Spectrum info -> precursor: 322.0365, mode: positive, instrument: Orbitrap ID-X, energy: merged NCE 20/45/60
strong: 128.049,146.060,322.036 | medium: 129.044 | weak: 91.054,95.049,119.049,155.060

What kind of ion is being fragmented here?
[M+H]+
MolecularFormula:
C13H6F3N5S
Candidate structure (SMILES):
n12nc(-c3ccc4ccccc4n3)sc1nnc2C(F)(F)F
